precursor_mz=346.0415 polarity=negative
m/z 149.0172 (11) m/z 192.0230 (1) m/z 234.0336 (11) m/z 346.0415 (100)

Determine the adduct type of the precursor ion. [M-H]-. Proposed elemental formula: C16H14ClN3O2S. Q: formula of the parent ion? C16H13ClN3O2S-. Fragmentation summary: 234.0336 C10H8N3O2S-; 149.0172 C7H5N2S-. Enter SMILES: c1cc(Cl)cc(C(O)CNC(=O)c2cn[nH]c2-c2ccsc2)c1. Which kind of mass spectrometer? Orbitrap ID-X. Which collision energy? 20% (normalized).
